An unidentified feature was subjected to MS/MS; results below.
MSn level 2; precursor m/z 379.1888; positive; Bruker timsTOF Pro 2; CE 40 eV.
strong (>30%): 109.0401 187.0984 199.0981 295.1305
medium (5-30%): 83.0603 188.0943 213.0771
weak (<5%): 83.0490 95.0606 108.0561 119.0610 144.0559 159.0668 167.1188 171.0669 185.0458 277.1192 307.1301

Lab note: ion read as [M+H]+, so M = 379.1888 - 1.0073 = 378.1815 Da.
81 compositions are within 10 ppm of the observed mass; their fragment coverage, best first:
C18H27N4O3P -1.5 ppm, 100%
C20H22N6O2 +2.9 ppm, 100%
C20H30N2OS2 +4.1 ppm, 99%
Equal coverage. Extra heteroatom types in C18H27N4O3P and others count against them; C20H22N6O2 stands (+2.9 ppm, RDBE 13).
Sub-formulas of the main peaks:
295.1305 C15H15N6O+, loss of C5H8O
277.1192 C15H13N6+, loss of C5H10O2
213.0771 C11H9N4O+, loss of C9H14N2O
187.0984 C10H11N4+, loss of C10H12N2O2
119.0610 C7H7N2+, loss of C13H16N4O2
109.0401 C5H5N2O+, loss of C15H18N4O
83.0603 C4H7N2+, loss of C16H16N4O2
83.0490 C5H7O+, loss of C15H16N6O
For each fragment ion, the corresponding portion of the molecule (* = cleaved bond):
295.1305 *n1nc(C)cc1C(=O)Nc1nc2cc(C#N)ccc2n1CC
213.0771 *C(=O)Nc1nc2cc(C#N)ccc2n1CC
187.0984 *Nc1nc2cc(C#N)ccc2n1CC
109.0401 *C(=O)c1cc(C)nn1*
The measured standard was N-(5-cyano-1-ethyl-1H-1,3-benzodiazol-2-yl)-3-methyl-1-(oxan-4-yl)-1H-pyrazole-5-carboxamide (C20H22N6O2), SMILES CCn1c(NC(=O)c2cc(C)nn2C2CCOCC2)nc2cc(C#N)ccc21.
